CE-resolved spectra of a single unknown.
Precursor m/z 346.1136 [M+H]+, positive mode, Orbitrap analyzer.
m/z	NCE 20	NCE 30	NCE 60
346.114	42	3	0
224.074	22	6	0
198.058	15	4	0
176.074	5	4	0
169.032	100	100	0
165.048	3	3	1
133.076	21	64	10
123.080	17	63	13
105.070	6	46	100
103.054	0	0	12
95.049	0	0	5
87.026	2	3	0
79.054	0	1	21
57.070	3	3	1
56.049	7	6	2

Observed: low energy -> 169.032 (C8H9O2S+) base peak; high energy -> 105.070 (C8H9+) base peak.
fragments	224.074 C11H14NO2S+; 198.058 C9H12NO2S+; 169.032 C8H9O2S+; 105.070 C8H9+; 103.054 C8H7+
formula	C15H23NO4S2
smiles	Cc1ccc(C)c(S(=O)(=O)N2CC(S(=O)(=O)CC(C)C)C2)c1
